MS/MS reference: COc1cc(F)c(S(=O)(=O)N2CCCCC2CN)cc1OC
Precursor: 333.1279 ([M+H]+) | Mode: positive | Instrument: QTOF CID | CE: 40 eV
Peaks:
moz: 77.039 | RelativeIntensity: 5; moz: 79.055 | RelativeIntensity: 3; moz: 84.037 | RelativeIntensity: 2; moz: 84.081 | RelativeIntensity: 7 | annotation: C5H10N+; moz: 95.030 | RelativeIntensity: 3 | annotation: C6H4F+; moz: 96.081 | RelativeIntensity: 3 | annotation: C6H10N+; moz: 97.045 | RelativeIntensity: 8 | annotation: C6H6F+; moz: 98.097 | RelativeIntensity: 5 | annotation: C6H12N+; moz: 112.032 | RelativeIntensity: 8 | annotation: C6H5FO+; moz: 125.041 | RelativeIntensity: 4; moz: 127.056 | RelativeIntensity: 7 | annotation: C7H8FO+; moz: 128.028 | RelativeIntensity: 3; moz: 140.028 | RelativeIntensity: 6 | annotation: C7H5FO2+; moz: 143.051 | RelativeIntensity: 18 | annotation: C7H8FO2+; moz: 155.051 | RelativeIntensity: 100 | annotation: C8H8FO2+; moz: 171.046 | RelativeIntensity: 66; moz: 219.013 | RelativeIntensity: 12 | annotation: C8H8FO4S+
